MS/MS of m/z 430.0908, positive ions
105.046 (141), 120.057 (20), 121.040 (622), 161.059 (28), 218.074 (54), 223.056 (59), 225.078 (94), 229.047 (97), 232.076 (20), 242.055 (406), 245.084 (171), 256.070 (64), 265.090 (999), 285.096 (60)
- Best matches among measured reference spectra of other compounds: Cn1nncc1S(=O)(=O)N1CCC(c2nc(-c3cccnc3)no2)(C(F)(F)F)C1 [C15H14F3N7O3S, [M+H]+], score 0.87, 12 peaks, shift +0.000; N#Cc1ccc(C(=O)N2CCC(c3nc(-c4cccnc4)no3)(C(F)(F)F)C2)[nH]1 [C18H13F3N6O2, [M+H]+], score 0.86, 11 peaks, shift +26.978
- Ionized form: [M+H]+
- Formula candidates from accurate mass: C15H14F3N7O3S (+1.0 ppm), C13H21Cl2N5O7 (+4.0 ppm), C23H13F2N5S (-5.7 ppm), C17H12F5N5O3 (-5.8 ppm), C15H20ClN7O2S2 (+6.2 ppm); 256 CHNOPSFCl formulas within 10 ppm
- Formula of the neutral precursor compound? C15H14F3N7O3S
- Top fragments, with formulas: 265.090 C12H11F2N4O+, 256.070 C11H9F3N3O+, 242.055 C10H7F3N3O+
- Structure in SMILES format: Cn1nncc1S(=O)(=O)N1CCC(c2nc(-c3ccncc3)no2)(C(F)(F)F)C1
- Instrument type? Bruker timsTOF Pro 2
- Energy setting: 60 eV
- CCS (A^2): 185.9
